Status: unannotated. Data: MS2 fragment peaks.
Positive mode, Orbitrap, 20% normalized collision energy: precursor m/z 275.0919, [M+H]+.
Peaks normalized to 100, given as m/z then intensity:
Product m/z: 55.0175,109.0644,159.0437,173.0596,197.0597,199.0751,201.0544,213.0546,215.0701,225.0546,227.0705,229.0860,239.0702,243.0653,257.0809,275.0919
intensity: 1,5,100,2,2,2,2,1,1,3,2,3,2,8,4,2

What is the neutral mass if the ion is [M+H]+? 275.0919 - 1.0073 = 274.0846 Da.
My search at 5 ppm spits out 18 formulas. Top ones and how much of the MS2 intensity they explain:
C8H14N6O3S -0.7 ppm, 22%
C7H16ClFN4O4 +0.8 ppm, 19%
C15H14O5 +1.8 ppm, 96%
C13H16F2O2S +2.6 ppm, 23%
C7H18N2O7S +4.2 ppm, 81%
Highest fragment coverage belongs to C15H14O5, which deviates by +1.8 ppm and has RDBE 9.
Diagnostic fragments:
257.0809 C15H13O4+, loss of water (H2O)
243.0653 C14H11O4+, loss of methanol (CH4O)
229.0860 C14H13O3+, loss of formic acid (or H2O + CO) (CH2O2)
225.0546 C14H9O3+, loss of CH6O2
159.0437 C10H7O2+, loss of C5H8O3
109.0644 C7H9O+, loss of C8H6O4
Fragmentation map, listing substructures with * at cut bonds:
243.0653 *C1=CC(=O)OC(C=Cc2ccc3c(c2)OCO3)C1
225.0546 *c1ccc(C=CC2CC(OC)=CC(=O)O2)cc1*
159.0437 *C(*)C=Cc1ccc2c(c1)OCO2
The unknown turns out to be Methysticin; its formula is C15H14O5 and its SMILES is COC1=CC(=O)OC(C=Cc2ccc3c(c2)OCO3)C1.
Likely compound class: Phenylpropanoids and polyketides > Kavalactones
Where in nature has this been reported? Piper methysticum, Piper majusculum and 4 more
